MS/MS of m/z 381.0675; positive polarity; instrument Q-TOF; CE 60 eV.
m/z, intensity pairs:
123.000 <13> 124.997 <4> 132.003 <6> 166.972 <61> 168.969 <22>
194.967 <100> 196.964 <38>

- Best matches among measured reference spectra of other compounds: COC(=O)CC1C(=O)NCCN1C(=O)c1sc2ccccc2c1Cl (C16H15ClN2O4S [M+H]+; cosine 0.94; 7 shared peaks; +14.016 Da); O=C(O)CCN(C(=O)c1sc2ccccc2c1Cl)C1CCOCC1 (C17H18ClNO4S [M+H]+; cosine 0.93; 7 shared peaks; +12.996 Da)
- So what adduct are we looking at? [M+H]+
- Possible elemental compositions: C17H17ClN2O4S (+1.2 ppm), C10H14ClF5N6S (-1.9 ppm), C9H21ClN4O6S2 (+2.9 ppm), C10H11ClF6N6O (+4.0 ppm); 190 CHNOPSFCl formulas within 10 ppm
- What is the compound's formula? C17H17ClN2O4S
- Which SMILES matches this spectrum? CCOC(=O)CC1C(=O)NCCN1C(=O)c1sc2ccccc2c1Cl
- What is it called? ethyl 2-[1-(3-chloro-1-benzothiophene-2-carbonyl)-3-oxopiperazin-2-yl]acetate
